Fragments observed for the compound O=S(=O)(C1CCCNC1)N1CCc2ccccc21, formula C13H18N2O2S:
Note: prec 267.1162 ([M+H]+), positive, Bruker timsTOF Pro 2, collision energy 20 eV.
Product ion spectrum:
productMz: [84.0810, 118.0651, 119.0732, 120.0809, 148.0427, 267.1166]
rel_int: [999, 26, 357, 559, 55, 283]
